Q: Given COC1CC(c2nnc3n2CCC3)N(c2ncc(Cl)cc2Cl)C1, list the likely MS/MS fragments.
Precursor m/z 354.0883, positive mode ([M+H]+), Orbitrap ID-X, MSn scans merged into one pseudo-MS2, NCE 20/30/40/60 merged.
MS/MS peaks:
+ 0-5% at m/z 100.0505, 115.0416, 163.9665.
++ 5-30% at m/z 110.0712 [C5H8N3+], 142.0526 [C9H6N2+], 151.0183, 177.0215 [C9H6ClN2+], 178.0293, 185.9872 [C8H6Cl2N+], 354.0886 [C15H18Cl2N5O+].
+++ 30-100% at m/z 212.9982 [C9H7Cl2N2+], 245.0245 [C10H11Cl2N2O+].
